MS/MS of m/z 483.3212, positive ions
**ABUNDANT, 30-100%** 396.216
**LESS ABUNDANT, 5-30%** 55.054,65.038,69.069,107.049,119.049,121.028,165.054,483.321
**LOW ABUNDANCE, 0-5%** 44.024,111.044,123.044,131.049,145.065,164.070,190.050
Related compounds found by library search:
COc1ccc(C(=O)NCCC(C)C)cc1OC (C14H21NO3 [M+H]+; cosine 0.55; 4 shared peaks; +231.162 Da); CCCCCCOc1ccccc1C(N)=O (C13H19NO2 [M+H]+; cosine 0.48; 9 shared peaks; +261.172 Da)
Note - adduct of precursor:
[M]+
Molecular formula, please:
C29H43N2O4+
Write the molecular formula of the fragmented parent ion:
C29H43N2O4+
What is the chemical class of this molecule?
Benzenoids > Benzene and substituted derivatives > Anilides
Tentative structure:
CCCCCCCCOc1ccccc1C(=O)Nc1ccc(C(=O)OCC[N+](C)(CC)CC)cc1
What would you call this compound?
Otilonium
Instrument:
Orbitrap ID-X, MSn scans merged into one pseudo-MS2
Which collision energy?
NCE 20/30/40/60 merged
